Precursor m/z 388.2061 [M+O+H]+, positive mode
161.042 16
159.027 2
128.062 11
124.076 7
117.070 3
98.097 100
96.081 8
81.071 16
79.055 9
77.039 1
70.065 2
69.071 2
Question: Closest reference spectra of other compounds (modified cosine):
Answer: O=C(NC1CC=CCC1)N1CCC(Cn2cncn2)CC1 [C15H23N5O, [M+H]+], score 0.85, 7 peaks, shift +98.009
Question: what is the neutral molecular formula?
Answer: C21H29N3OS
Question: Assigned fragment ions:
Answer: 161.042 C10H9S+; 98.097 C6H12N+; 81.071 C6H9+
Question: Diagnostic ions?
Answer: 70.065 = pyrrolinium (proline/pyrrolidine immonium)
Question: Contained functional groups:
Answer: tertiary amine; urea; benzene ring; pyrrolidine; thiophene
Question: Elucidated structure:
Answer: O=C(NCCc1csc2ccccc12)N1CCCC(N2CCCC2)CC1
Question: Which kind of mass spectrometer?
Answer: Bruker timsTOF Pro 2
Question: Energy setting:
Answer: 60 eV
Question: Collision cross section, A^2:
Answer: 182.0
